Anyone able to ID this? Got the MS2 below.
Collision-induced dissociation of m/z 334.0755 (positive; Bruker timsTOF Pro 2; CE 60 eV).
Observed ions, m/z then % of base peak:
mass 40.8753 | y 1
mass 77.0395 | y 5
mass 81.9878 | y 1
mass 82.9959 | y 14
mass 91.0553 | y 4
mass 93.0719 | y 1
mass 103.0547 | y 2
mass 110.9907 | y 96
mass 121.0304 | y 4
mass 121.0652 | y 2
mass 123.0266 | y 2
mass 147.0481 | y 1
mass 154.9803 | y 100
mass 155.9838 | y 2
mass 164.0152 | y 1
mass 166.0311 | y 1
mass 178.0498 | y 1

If [M+H]+ is correct, the neutral compound is 334.0755 - 1.0073 = 333.0682 Da.
Accurate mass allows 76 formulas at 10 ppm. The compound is C16H15NO5S (+3.4 ppm, 10 rings plus double bonds).
Annotated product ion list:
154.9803 C6H3O3S+, loss of C10H13NO2
110.9907 C5H3OS+, loss of C11H13NO4
91.0553 C7H7+, loss of C9H9NO5S
82.9959 C4H3S+, loss of C12H13NO5
77.0395 C6H5+, loss of C10H11NO5S; phenyl
Structural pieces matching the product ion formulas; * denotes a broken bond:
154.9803 *C(=O)c1ccc(C(=O)O)s1
82.9959 *c1ccc(*)s1
77.0395 *c1ccccc1*
Structure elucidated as CN(CC1COc2ccccc2O1)C(=O)c1ccc(C(=O)O)s1; its formula is C16H15NO5S.
